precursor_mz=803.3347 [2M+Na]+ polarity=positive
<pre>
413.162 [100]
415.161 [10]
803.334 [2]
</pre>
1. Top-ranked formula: C19H26N4O3S
2. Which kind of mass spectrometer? Bruker timsTOF Pro 2
3. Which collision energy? 20/40/60 eV combined
4. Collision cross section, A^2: 274.8
